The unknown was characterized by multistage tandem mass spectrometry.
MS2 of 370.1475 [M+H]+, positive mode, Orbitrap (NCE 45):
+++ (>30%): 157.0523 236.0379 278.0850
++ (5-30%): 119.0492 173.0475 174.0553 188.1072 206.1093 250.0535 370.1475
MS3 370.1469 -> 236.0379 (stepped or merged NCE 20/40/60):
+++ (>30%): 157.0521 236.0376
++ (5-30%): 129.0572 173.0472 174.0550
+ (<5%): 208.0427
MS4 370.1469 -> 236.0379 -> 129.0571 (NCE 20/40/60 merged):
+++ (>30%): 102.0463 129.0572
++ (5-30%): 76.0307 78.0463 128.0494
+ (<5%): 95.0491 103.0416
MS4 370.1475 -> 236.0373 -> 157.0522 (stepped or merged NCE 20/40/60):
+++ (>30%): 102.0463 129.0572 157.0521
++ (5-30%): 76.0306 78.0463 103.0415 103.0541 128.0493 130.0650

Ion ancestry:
C21H24NO3S+ -(C10H14)-> C11H10NO3S+
formula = C21H23NO3S
smiles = CCCN1CC(c2ccc(S(C)(=O)=O)cc2)=C(c2ccc(C)cc2)C1=O
name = Imrecoxib
